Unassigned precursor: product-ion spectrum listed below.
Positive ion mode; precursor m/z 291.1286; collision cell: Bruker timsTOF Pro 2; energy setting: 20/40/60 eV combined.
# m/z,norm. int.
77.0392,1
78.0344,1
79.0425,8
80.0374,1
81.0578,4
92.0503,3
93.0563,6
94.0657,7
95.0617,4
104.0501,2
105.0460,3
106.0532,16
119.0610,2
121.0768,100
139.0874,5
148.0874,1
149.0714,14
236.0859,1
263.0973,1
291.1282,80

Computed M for [M+H]+: 291.1286 - 1.0073 = 290.1213
Only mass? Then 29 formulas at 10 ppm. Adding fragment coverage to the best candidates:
C11H19FN4O2S +0.2 ppm, 100%
C12H23N2O2PS -1.6 ppm, 100%
C14H18N4OS +4.1 ppm, 100%
C11H16F2N4O3 +7.8 ppm, 100%
C16H19ClN2O +9.4 ppm, 100%
Coverage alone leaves C14H18N4OS and C11H16F2N4O3 tied. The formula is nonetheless C14H18N4OS (+4.1 ppm, RDBE 8).
Interpretation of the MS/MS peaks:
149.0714 C8H9N2O+, loss of C6H10N2S
121.0768 C7H9N2+, loss of C7H10N2OS
106.0532 C6H6N2+, loss of C8H13N2OS
105.0460 C6H5N2+, loss of C8H14N2OS
92.0503 C6H6N+, loss of C8H13N3OS
79.0425 C5H5N+, loss of C9H14N3OS
Verdict: CCN(C(=O)c1cc(N(C)C)ccn1)c1nc(C)cs1 (formula C14H18N4OS).
Isomers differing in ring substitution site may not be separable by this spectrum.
